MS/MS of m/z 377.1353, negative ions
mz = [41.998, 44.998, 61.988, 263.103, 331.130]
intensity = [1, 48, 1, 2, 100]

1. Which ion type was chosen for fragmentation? [M+HCOO]-
2. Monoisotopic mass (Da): 332.1372
3. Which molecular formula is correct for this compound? C17H20N2O5
4. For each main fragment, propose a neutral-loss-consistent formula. 331.130 C17H19N2O5-
5. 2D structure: COc1cc(OC)cc(C(=O)NCCCNC(=O)c2ccco2)c1
6. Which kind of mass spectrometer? Orbitrap ID-X
7. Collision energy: NCE 20%
